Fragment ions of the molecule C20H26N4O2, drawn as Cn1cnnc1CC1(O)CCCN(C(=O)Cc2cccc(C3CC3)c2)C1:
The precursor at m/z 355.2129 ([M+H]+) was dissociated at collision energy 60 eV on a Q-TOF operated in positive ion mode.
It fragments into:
**>30%** 96.0816 179.1294 131.0864
**5-30%** 98.0720 116.0633 115.0559 91.0554 150.1028
CCS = 182.5
